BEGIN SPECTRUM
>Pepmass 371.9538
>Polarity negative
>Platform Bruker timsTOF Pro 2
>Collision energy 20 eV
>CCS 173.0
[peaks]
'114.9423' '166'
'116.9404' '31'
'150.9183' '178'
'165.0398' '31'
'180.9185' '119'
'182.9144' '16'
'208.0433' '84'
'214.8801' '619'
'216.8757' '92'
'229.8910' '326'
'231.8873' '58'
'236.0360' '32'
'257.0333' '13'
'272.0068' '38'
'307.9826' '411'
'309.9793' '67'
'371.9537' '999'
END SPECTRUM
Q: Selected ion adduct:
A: [M-H]-
Q: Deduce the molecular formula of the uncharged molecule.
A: C11H13Cl2NO5S2
Q: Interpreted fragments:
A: 307.9826 C10H11ClNO4S2-, 272.0068 C10H10NO4S2-, 229.8910 C4H2Cl2NO2S2-, 214.8801 C4HCl2O2S2-, 180.9185 C4H2ClO2S2-, 150.9183 C4HCl2S-, 114.9423 C4ClS-
Q: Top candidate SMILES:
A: O=C(O)C(CC1CCOC1)NS(=O)(=O)c1cc(Cl)sc1Cl
